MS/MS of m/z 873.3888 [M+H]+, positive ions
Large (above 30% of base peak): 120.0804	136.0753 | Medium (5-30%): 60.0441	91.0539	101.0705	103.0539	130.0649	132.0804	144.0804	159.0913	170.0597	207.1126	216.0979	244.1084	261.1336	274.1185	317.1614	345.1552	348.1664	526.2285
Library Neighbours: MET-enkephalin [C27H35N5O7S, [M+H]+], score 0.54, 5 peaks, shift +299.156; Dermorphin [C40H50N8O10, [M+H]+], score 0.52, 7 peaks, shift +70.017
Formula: C42H52N10O11
Fragments: 159.0913 C10H11N2+, 136.0753 C8H10NO+, 120.0804 C8H10N+
Diagnostic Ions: 159.0913 = tryptophan immonium, 136.0753 = tyrosine immonium, 130.0649 = indolylmethyl (quinolinium), 120.0804 = phenylalanine immonium
Groups: amide, phenol, alcohol, primary amine, benzene ring, indole
Smiles: CC(NC(=O)CN)C(=O)NC(CO)C(=O)NC(Cc1ccccc1)C(=O)NC(Cc1ccc(O)cc1)C(=O)NC(CO)C(=O)NC(Cc1c[nH]c2ccccc12)C(=O)NCC(N)=O
Name: Leucokinin VIII
Instrument: Orbitrap ID-X
Collision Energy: NCE 20/30/60 merged
